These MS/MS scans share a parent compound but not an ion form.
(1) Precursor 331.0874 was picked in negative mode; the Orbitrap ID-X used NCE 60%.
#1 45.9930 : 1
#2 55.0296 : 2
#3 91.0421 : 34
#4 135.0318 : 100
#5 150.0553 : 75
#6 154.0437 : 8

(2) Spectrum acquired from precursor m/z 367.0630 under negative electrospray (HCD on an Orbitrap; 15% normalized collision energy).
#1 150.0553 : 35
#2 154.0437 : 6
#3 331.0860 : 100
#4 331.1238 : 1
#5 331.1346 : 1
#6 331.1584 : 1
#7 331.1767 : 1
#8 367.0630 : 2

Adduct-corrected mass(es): 332.0947 from 331.0874 as [M-H]-; 332.0936 from 367.0630 as [M+Cl]-.
FORMULA	C15H16N4O3S
FRAGMENTS	from the [M-H]- precursor, 154.0437 C6H8N3S-, 150.0553 C8H8NO2-, 135.0318 C5H3N4O-, 91.0421 C6H5N-
SMILES	COC(=O)c1ccc(NC(=O)Nc2c3c(nn2C)CSC3)cc1
NAME	methyl 4-{[(2-methyl-2,6-dihydro-4H-thieno[3,4-c]pyrazol-3-yl)carbamoyl]amino}benzoate
